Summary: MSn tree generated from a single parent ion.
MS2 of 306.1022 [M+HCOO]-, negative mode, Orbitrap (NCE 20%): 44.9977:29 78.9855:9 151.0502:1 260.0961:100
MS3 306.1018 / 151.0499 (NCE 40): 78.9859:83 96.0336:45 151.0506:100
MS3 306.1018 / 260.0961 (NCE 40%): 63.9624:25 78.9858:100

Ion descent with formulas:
C12H20NO6S-, minus CH2O2 gives C11H18NO4S-
Which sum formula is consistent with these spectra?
C11H19NO4S
Structure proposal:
CS(=O)(=O)CC1(C(=O)NC2CCCC2)COC1
